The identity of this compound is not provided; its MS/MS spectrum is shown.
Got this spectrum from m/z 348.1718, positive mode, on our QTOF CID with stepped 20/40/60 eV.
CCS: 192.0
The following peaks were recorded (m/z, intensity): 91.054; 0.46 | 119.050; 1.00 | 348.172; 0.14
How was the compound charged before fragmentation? [M+H]+. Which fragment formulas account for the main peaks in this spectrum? 119.050 C8H7O+; 91.054 C7H7+. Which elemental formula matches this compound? C21H21N3O2. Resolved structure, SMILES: c1(C(=O)N2CCC(C(=O)Nc3cccc(C#N)c3)CC2)ccccc1C.
